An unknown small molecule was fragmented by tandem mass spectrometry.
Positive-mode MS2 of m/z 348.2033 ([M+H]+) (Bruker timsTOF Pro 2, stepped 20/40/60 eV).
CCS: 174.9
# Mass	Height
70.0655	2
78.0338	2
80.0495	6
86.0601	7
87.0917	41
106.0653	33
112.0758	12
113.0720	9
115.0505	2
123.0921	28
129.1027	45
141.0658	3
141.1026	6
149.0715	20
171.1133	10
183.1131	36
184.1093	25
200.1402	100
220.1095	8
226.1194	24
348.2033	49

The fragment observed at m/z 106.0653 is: C7H8N+. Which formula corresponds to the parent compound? C17H25N5O3. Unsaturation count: 8. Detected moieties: amide, urea, pyridine, piperazine. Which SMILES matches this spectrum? CC(=O)N1CCN(C(=O)CCNC(=O)NC(C)c2cccnc2)CC1.
